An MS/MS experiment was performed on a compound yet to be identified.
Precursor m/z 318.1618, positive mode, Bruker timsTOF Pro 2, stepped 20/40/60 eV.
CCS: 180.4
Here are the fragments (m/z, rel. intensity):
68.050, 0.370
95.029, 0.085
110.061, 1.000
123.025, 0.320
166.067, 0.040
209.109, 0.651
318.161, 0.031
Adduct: [M+H]+
Annotation, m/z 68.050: C4H6N+
Which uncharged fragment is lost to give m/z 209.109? C6H7NO
Write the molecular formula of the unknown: C17H20FN3O2
What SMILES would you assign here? Cc1noc(C)c1CN1CCN(C(=O)c2cccc(F)c2)CC1
